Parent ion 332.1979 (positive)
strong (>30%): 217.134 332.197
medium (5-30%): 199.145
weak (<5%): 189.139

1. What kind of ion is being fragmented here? [M+H]+
2. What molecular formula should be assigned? C18H25N3O3
3. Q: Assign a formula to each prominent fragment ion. 217.134 C13H17N2O+, 199.145 C10H19N2O2+
4. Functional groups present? amide, lactam, tertiary amine, benzene ring, morpholine
5. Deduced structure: CCN(CC(=O)N1CCOCC1)C1CCN(c2ccccc2)C1=O
6. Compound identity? 3-{ethyl[2-(morpholin-4-yl)-2-oxoethyl]amino}-1-phenylpyrrolidin-2-one
7. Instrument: Bruker timsTOF Pro 2
8. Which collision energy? 20 eV
9. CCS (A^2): 181.2
